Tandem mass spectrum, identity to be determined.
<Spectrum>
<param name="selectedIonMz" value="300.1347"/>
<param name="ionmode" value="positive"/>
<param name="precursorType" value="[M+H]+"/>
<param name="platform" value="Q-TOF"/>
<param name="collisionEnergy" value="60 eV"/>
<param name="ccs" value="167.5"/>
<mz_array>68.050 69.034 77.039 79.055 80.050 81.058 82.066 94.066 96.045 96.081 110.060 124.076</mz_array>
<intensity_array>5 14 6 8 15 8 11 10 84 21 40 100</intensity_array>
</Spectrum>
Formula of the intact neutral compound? C16H17N3O3. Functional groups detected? methoxy, benzene ring. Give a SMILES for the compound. c1(-c2noc(CCCc3ncc(C)o3)n2)ccccc1OC.
